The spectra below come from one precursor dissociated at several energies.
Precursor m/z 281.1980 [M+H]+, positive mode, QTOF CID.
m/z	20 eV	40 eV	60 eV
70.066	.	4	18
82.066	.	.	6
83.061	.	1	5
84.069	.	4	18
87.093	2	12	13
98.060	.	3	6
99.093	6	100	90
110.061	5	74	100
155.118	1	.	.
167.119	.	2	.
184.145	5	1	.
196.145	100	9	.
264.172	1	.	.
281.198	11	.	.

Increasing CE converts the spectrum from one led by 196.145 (C10H18N3O+) to one led by 110.061 (C6H8NO+).
1. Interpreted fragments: 196.145 C10H18N3O+, 110.061 C6H8NO+, 99.093 C5H11N2+, 87.093 C4H11N2+, 84.069 C4H8N2+, 70.066 C4H8N+
2. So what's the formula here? C14H24N4O2
3. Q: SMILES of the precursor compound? Cc1nc(CN2CCN(C(=O)C(C)(C)N)CC2)oc1C
4. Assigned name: 2-amino-1-{4-[(4,5-dimethyl-1,3-oxazol-2-yl)methyl]piperazin-1-yl}-2-methylpropan-1-one
